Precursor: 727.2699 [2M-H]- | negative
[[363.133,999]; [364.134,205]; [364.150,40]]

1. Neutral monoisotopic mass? 364.1399
2. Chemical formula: C19H19F3N2O2
3. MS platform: Bruker timsTOF Pro 2
4. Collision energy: 20 eV
5. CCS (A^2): 264.4
